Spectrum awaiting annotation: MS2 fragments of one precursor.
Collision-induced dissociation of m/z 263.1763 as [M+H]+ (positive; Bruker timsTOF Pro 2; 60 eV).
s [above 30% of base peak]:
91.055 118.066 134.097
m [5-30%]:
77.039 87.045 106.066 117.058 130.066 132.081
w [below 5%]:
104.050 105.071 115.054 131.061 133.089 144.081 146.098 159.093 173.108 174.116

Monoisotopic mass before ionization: 262.1681
Precursor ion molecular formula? C15H23N2O2+
Major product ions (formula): 134.097 C9H12N+, 118.066 C8H8N+, 91.055 C7H7+
Identify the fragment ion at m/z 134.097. C9H12N+
To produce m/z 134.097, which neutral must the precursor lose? C6H11NO2
Do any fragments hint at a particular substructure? 77.039 = phenyl
Assigned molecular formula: C15H22N2O2
Unsaturation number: 6
Substructures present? carboxylic acid; tertiary amine; aniline nitrogen; benzene ring; piperazine
Enter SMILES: Cc1ccccc1N1CCN(CCCC(=O)O)CC1
